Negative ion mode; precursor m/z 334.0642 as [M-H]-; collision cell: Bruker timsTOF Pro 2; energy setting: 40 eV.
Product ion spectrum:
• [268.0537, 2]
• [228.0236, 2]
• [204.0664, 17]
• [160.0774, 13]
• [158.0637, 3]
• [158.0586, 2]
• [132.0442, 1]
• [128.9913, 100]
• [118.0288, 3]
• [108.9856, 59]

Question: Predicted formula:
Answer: C17H15ClFNO3
Question: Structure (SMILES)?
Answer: N(C(=O)c1ccc(Cl)cc1F)c1ccc(CC(C)C(=O)O)cc1
